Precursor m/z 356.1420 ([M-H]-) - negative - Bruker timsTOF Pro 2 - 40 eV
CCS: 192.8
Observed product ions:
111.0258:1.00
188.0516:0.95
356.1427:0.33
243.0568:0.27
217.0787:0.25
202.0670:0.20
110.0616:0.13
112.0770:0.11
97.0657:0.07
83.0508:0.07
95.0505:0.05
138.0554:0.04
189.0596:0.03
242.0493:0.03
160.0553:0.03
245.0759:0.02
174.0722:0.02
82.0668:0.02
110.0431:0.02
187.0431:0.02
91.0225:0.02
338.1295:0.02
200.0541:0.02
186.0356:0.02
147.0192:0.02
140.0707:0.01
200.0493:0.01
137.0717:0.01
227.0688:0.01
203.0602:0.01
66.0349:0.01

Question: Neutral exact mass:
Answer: 357.1489
Question: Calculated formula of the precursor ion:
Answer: C19H19FN3O3-
Question: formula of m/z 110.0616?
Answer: C6H8NO-
Question: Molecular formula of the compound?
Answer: C19H20FN3O3
Question: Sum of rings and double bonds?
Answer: 11
Question: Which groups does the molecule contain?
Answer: amide, lactam, benzene ring, pyridine, aryl fluoride
Question: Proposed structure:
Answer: O=C1CCCCC(C(=O)NCc2ccnc(Oc3ccc(F)cc3)c2)N1
